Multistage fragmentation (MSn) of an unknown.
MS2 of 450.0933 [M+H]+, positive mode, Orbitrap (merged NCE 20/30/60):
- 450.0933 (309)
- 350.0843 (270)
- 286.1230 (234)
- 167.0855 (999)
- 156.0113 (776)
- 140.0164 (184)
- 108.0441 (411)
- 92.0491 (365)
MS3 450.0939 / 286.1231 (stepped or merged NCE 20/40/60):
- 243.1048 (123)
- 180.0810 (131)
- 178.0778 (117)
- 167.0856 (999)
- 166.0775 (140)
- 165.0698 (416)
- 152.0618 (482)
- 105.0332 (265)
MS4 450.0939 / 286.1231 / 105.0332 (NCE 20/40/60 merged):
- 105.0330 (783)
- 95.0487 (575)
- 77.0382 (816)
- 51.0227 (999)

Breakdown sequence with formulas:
C23H20N3O3S2+, minus C3H4N2O2S2 gives C20H16NO+, minus C13H11N gives C7H5O+
Question: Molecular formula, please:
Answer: C23H19N3O3S2
Question: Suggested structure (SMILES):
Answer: O=C(Nc1ccc(S(=O)(=O)Nc2nccs2)cc1)C(c1ccccc1)c1ccccc1
